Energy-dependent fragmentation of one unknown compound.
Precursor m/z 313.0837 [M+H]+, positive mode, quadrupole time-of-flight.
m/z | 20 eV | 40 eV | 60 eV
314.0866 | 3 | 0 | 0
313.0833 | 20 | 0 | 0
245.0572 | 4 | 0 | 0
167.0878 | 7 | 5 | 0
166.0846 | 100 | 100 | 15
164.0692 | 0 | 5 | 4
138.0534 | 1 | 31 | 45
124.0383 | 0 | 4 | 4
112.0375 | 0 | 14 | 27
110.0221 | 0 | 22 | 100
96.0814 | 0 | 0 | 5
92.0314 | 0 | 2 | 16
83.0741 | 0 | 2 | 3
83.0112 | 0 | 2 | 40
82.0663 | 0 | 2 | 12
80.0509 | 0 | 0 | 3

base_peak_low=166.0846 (C7H11F3N+); base_peak_high=110.0221 (C3H3F3N+)
- Key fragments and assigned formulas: 166.0846 C7H11F3N+; 138.0534 C5H7F3N+; 112.0375 C3H5F3N+; 110.0221 C3H3F3N+; 92.0314 C3H4F2N+; 83.0112 C2H2F3+; 82.0663 C5H8N+
- Anyone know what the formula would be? C11H15F3N2O3S
- Compound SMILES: O=S(=O)(NC1CCN(CC(F)(F)F)CC1)c1ccco1
